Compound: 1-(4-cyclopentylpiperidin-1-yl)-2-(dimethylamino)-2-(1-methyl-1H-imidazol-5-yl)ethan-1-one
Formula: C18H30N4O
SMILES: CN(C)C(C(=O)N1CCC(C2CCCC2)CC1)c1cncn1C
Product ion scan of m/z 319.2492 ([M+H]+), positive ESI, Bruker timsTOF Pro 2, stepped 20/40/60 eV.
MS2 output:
strong (>30%): 274.192 [C16H24N3O+] 152.144 [C10H18N+] 95.061 [C5H7N2+]
medium (5-30%): 319.249 [C18H31N4O+] 246.197 [C15H24N3+] 237.197 [C14H25N2O+] 123.056 [C6H7N2O+]
